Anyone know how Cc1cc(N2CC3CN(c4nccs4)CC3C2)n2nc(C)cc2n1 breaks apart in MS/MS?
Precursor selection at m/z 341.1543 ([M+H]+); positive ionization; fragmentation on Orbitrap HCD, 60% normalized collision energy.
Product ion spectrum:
mz:148.087 int:100 C8H10N3+
mz:134.096 int:69
mz:127.032 int:27 C5H7N2S+
mz:175.098 int:22 C9H11N4+
mz:341.155 int:19 C17H21N6S+
mz:121.076 int:16
mz:86.006 int:15 C3H4NS+
mz:151.033 int:15 C7H7N2S+
mz:113.017 int:14 C4H5N2S+
mz:165.048 int:13 C8H9N2S+
mz:44.049 int:13 C2H6N+
mz:314.145 int:12
mz:179.064 int:11 C9H11N2S+
mz:107.060 int:11 C6H7N2+
mz:201.114 int:11 C11H13N4+
mz:213.114 int:10 C12H13N4+
